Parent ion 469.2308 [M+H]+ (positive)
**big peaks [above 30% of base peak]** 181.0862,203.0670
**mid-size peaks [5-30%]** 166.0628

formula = C27H30F2N2O3
fragments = 203.0670 C13H9F2+; 181.0862 C10H13O3+; 166.0628 C9H10O3+
smiles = COc1ccc(CN2CCN(C(c3ccc(F)cc3)c3ccc(F)cc3)CC2)c(OC)c1OC
name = lomerizine
instrument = Orbitrap ID-X
collision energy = 30% (normalized)
